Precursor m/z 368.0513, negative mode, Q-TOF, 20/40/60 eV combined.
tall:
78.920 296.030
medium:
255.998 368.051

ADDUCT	[M-H]-
FORMULA	C16H20BrNO4
FRAGMENTS	296.030 C13H15BrNO2-; 255.998 C10H11BrNO2-; 78.920 Br-
DIAGNOSTIC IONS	78.920 = bromide
SMILES	C1C(C)OCC1C(=O)N(CCC(=O)O)Cc1cccc(Br)c1
